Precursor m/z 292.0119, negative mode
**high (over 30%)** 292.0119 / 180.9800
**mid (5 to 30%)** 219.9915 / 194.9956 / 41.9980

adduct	[M-H]-
neutral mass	293.0203
formula	C12H8ClN3O4
smiles	O=C1CCC(N2C(=O)c3ccnc(Cl)c3C2=O)C(=O)N1
instrument	Orbitrap ID-X
collision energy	20% (normalized)
